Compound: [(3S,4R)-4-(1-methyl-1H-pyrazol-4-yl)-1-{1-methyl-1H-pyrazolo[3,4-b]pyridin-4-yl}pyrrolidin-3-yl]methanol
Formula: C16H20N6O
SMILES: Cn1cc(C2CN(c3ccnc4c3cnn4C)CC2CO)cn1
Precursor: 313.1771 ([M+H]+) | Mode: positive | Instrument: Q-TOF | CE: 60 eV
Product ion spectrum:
#ProductMz	I
77.0393	4
80.0505	4
93.0452	6
95.0611	7
105.0463	12
107.0608	6
117.0452	7
120.0583	5
131.0610	8
133.0647	49
148.0771	4
149.0829	4
160.0867	9
161.0829	100
187.0987	6
